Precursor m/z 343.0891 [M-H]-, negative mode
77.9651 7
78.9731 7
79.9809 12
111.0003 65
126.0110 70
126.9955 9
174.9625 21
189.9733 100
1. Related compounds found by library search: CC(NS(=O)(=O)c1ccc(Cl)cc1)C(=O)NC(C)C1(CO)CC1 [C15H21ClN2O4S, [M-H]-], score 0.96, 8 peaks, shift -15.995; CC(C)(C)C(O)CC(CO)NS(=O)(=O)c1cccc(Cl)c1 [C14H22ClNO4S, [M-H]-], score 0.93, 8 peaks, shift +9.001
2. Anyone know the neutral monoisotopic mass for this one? 344.0961
3. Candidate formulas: C15H21ClN2O3S (+0.7 ppm), C14H13FN8S (-1.2 ppm), C13H17FN4O4S (+2.7 ppm), C12H19ClF6O2 (-4.1 ppm), C16H13F5N2O (+4.6 ppm); 95 CHNOPSFCl formulas within 10 ppm
4. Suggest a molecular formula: C15H21ClN2O3S
5. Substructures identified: amide, sulfonamide, benzene ring, aryl chloride
6. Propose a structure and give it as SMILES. CC(NS(=O)(=O)c1ccc(Cl)cc1)C(=O)NC1(C(C)C)CC1
7. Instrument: Bruker timsTOF Pro 2
8. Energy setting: 60 eV
9. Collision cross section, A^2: 179.7
